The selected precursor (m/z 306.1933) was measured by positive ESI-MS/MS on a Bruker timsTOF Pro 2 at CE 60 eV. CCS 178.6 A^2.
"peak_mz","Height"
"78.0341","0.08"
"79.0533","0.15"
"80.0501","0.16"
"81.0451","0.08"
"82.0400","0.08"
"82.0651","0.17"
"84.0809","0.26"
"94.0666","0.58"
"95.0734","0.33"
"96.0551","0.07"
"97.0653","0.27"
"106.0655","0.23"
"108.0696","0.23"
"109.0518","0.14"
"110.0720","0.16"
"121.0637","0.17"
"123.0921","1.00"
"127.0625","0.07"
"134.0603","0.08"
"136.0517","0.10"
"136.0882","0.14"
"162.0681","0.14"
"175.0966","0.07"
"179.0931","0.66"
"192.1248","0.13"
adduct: [M+H]+
diagnostic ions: 84.0809 = tetrahydropyridinium (piperidine type)
formula: C15H23N5O2
groups: amide, piperidine
smiles: CNC(=O)c1nc(C2CCN(C(=O)C3CC3(C)C)CC2)n[nH]1
